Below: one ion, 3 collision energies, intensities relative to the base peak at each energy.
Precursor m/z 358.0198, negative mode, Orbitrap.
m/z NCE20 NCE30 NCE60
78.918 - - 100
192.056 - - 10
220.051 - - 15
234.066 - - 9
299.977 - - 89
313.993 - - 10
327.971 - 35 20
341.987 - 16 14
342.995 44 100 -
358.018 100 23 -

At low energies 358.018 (C16H13BrN3O2-) dominates the spectrum; 78.918 (Br-) does so at high energies.
Adduct: [M-H]-
Fragments: 342.995 C15H10BrN3O2-, 341.987 C15H9BrN3O2-, 327.971 C14H7BrN3O2-, 299.977 C13H7BrN3O-, 78.918 Br-
Formula: C16H14BrN3O2
Class: Organoheterocyclic compounds > Diazanaphthalenes > Benzodiazines
Smiles: COc1cc2ncnc(Nc3cccc(Br)c3)c2cc1OC
